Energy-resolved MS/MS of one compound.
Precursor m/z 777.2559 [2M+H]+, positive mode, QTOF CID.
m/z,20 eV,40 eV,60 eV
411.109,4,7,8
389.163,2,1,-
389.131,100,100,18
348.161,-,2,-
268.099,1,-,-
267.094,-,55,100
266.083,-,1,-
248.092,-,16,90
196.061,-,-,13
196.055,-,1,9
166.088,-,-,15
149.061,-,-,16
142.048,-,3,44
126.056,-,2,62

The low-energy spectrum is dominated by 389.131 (C20H19F2N2O4+), the high-energy spectrum by 267.094 (C13H13F2N2O2+).
Write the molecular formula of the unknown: C20H18F2N2O4
Which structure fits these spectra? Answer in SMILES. O=C(C1CC(=O)N(c2c(F)cccc2F)C1)N1CCOc2cc(O)ccc2C1
